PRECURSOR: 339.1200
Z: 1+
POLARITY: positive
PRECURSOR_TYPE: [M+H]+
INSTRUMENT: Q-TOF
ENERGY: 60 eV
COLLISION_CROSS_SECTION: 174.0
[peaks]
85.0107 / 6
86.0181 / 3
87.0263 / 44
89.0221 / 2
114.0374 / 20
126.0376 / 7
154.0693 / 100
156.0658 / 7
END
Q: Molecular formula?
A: C16H22N2O2S2
Q: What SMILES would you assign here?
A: Cc1nc(C(C)(C)NS(=O)(=O)CCc2ccccc2)sc1C
